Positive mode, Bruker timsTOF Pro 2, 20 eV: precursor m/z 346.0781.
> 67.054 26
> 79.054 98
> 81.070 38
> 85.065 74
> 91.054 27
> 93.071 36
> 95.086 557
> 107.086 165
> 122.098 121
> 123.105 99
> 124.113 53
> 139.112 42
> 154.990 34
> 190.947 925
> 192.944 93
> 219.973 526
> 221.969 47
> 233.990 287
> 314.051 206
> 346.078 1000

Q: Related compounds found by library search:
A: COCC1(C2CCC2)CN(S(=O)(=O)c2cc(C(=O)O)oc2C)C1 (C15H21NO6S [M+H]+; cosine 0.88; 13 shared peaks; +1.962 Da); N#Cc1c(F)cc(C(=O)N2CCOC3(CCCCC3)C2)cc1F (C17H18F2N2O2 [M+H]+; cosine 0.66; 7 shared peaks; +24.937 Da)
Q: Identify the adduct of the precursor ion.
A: [M+H]+
Q: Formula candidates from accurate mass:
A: C14H19NO5S2 (+1.0 ppm), C15H7N9O2 (-4.2 ppm), C18H17ClNO2P (+6.6 ppm); 92 CHNOPSFCl formulas within 10 ppm
Q: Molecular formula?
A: C14H19NO5S2
Q: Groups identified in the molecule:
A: carboxylic acid, methoxy, sulfonamide, thiophene
Q: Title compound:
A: 4-{[3-cyclobutyl-3-(methoxymethyl)azetidin-1-yl]sulfonyl}thiophene-2-carboxylic acid
Q: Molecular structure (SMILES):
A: COCC1(C2CCC2)CN(S(=O)(=O)c2csc(C(=O)O)c2)C1
